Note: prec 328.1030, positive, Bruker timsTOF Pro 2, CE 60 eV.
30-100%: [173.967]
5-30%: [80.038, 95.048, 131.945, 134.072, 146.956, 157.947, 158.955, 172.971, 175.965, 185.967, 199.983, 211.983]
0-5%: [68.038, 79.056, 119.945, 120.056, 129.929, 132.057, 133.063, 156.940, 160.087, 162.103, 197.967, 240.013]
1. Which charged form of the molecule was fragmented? [M+H]+
2. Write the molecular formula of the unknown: C14H22BrN3O
3. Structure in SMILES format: CC(C)(C)C1CCC(CO)N(c2ncncc2Br)C1
